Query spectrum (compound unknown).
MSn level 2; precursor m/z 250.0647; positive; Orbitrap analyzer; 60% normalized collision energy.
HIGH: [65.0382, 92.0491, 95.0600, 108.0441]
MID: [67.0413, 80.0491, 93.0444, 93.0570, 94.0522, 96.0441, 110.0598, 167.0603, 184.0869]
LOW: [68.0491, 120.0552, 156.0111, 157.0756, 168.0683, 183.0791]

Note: [M+H]+ assumed; M = 250.0647 - 1.0073 = 249.0574 Da.
Mass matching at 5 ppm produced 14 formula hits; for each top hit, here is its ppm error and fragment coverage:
C11H11N3O2S +0.9 ppm, 100%
C8H12FN3O3S -3.7 ppm, 93%
C6H6F3N7O -4.7 ppm, 96%
Most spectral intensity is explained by C11H11N3O2S; it sits at +0.9 ppm with RDBE 8.
Peak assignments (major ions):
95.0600 C5H7N2+, loss of C6H5NO2S
94.0522 C5H6N2+, loss of C6H6NO2S
93.0570 C6H7N+, loss of C5H5N2O2S
92.0491 C6H6N+, loss of C5H6N2O2S
80.0491 C5H6N+, loss of C6H6N2O2S
Pieces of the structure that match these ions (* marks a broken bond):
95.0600 *Nc1ccccn1
94.0522 *Nc1ccccn1
93.0570 *c1ccc(N)cc1
92.0491 *c1ccc(N)cc1
We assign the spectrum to sulfapyridine, formula C11H11N3O2S, SMILES Nc1ccc(S(=O)(=O)Nc2ccccn2)cc1.
Compound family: Benzene and substituted derivatives / Benzenesulfonamides
